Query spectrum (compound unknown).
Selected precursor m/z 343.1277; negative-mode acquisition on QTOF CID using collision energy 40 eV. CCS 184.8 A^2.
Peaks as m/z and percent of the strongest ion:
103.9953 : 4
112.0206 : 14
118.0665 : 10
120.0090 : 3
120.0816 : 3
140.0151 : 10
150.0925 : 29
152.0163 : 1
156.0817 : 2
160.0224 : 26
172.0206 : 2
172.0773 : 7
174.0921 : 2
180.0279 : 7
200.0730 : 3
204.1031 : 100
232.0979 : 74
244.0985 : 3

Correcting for [M-H]-, the parent compound comes out at 343.1277 + 1.0073 = 344.1350 Da.
Of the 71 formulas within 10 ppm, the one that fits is C16H19F3N2O3 (+0.6 ppm, RDBE 7).
Top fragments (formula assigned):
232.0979 C13H14NO3-, loss of C3H4F3N
204.1031 C12H14NO2-, loss of C4H4F3NO
150.0925 C9H12NO-, loss of C7H6F3NO2
118.0665 C8H8N-, loss of C8H10F3NO3
112.0206 C5H3FNO-, loss of C11H15F2NO2
Cleaved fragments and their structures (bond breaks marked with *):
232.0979 *C(=O)CC(*)C(=O)Nc1cccc(C(C)OC)c1
150.0925 *Nc1cccc(C(C)OC)c1
118.0665 *Nc1cccc(C(*)C)c1
Spectrum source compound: COC(C)c1cccc(NC(=O)C2CC(=O)N(CC(F)(F)F)C2)c1, C16H19F3N2O3.
